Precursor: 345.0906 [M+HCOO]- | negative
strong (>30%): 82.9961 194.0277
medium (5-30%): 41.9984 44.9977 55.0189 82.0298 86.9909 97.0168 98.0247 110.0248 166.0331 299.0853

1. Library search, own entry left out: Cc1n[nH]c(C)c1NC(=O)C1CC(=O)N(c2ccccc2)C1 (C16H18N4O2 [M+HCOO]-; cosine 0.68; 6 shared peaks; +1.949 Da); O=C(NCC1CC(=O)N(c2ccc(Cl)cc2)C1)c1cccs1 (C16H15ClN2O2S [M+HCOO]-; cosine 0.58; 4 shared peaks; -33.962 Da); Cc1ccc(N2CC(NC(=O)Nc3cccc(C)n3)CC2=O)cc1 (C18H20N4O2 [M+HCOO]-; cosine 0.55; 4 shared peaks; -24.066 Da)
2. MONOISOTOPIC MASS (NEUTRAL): 300.0932
3. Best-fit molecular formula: C16H16N2O2S
4. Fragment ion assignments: 194.0277 C9H8NO2S-; 98.0247 C4H4NO2-; 82.9961 C4H3S-
5. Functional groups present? amide, lactam, benzene ring, thiophene
6. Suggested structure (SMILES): c1cccc(N2CC(C(=O)NCc3cccs3)CC2=O)c1
7. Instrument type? Orbitrap ID-X, MSn scans merged into one pseudo-MS2
8. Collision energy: stepped or merged NCE 15/20/40/60
